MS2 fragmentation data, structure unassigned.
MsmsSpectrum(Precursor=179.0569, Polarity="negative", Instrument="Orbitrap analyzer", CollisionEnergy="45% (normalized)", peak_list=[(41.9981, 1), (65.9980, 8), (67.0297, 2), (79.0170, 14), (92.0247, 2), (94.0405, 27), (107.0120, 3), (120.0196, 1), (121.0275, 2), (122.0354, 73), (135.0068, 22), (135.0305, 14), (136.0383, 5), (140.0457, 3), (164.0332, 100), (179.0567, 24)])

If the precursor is [M-H]-, then M = 179.0569 + 1.0073 = 180.0642 Da.
Formula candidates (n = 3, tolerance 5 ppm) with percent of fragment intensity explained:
C7H16OS2 -0.4 ppm, 2%
C7H8N4O2 -3.0 ppm, 100%
C6H12O6 +4.4 ppm, 0%
Discriminating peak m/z 135.0068: C7H8N4O2 explains as C5HN3O2-; C7H16OS2 has no candidate.
In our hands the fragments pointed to C7H8N4O2: -3.0 ppm, RDBE 6.
Sub-formulas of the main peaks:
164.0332 C6H4N4O2-, loss of a methyl radical (CH3)
136.0383 C5H4N4O-, loss of C2H3O
135.0305 C5H3N4O-, loss of C2H4O
135.0068 C5HN3O2-, loss of C2H6N
Into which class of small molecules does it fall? Imidazopyrimidines / Purines and purine derivatives
Has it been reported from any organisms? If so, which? Paullinia cupana, Ilex paraguariensis, Theobroma cacao, Camellia sinensis, among others
Best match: theophylline (C7H8N4O2), SMILES Cn1c(=O)c2[nH]cnc2n(C)c1=O
